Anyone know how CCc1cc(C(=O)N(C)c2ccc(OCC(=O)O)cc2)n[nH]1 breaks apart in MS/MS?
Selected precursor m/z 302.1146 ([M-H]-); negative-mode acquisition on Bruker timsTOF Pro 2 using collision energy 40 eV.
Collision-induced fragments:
pico 107.0369 intens. 24
pico 122.0481 intens. 7
pico 122.0607 intens. 12 <C7H8NO->
pico 130.0529 intens. 4
pico 131.0372 intens. 17
pico 132.0452 intens. 24 <C8H6NO->
pico 229.0858 intens. 100
pico 244.1092 intens. 23 <C13H14N3O2->
Collision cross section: 178.2
